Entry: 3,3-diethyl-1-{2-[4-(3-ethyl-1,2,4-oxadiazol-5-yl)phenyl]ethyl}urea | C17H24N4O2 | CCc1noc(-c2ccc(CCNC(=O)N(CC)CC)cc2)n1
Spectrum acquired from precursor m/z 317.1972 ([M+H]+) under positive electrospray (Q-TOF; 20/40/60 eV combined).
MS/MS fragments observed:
74.097	1.00
77.039	0.09
100.076	0.37
103.055	0.37
131.050	0.55
174.056	0.10
201.103	0.24
317.198	0.59
